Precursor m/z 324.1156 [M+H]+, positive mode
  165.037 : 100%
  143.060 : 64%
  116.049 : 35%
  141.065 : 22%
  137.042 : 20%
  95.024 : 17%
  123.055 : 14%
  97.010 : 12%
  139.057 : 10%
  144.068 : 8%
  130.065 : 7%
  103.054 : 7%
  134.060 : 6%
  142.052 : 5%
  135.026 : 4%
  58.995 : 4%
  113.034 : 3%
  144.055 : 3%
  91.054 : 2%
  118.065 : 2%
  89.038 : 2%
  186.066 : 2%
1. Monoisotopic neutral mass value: 323.1092
2. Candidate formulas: C12H20Cl2FN5 (+1.1 ppm), C8H15F2N9OS (-1.6 ppm), C18H17N3OS (-2.8 ppm); 28 CHNOPSFCl formulas within 5 ppm
3. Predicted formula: C18H17N3OS
4. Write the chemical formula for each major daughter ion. 165.037 C9H9OS+, 143.060 C9H7N2+, 137.042 C8H9S+, 116.049 C8H6N+, 97.010 C5H5S+
5. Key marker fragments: 130.065 = indolylmethyl (quinolinium)
6. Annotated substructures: amide, benzene ring, indole, thiophene
7. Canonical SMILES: O=C(NN=Cc1c[nH]c2ccccc12)c1csc2c1CCCC2
8. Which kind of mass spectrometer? Orbitrap ID-X
9. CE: 60% (normalized)
